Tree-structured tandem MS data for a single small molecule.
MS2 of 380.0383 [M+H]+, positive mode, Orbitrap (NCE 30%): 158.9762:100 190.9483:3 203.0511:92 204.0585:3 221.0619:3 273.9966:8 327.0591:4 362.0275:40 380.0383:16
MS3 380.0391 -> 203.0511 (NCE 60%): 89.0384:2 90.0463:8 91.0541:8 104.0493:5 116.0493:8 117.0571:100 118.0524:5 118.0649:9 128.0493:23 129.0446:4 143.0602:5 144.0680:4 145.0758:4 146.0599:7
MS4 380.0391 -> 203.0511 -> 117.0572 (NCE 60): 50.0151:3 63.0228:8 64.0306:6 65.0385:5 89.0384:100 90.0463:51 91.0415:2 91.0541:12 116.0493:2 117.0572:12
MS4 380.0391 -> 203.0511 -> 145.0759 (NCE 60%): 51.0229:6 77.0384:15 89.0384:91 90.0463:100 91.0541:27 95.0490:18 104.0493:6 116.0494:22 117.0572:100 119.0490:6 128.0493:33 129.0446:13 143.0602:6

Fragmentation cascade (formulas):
C17H16Cl2N3OS+ -(C7H7Cl2O)-> C10H9N3S+
Formula	C17H15Cl2N3OS
Smiles	Cn1c(SCc2c(Cl)cccc2Cl)nnc1C(O)c1ccccc1
Name	{5-[(2,6-dichlorobenzyl)sulfanyl]-4-methyl-4H-1,2,4-triazol-3-yl}(phenyl)methanol
